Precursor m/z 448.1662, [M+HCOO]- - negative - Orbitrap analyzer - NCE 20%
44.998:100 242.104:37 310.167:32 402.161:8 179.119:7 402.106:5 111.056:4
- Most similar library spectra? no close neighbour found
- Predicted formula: C19H25N5O3S
- Fragmentation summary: 402.161 C19H24N5O3S-, 310.167 C17H20N5O-
- Molecular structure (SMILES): CC(C(=O)N1CCS(=O)(=O)C2(CCCCC2)C1)n1nnc(-c2ccccc2)n1
